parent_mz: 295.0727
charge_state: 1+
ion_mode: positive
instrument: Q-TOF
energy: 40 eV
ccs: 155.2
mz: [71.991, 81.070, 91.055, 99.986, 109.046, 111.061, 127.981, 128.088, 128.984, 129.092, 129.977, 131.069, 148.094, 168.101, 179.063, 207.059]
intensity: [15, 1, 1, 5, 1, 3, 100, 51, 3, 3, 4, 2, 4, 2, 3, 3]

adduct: [M+H]+
formula: C11H13F3N2O2S
smiles: CC1(C)C(C(F)(F)F)CCN1C(=O)c1csc(=O)[nH]1
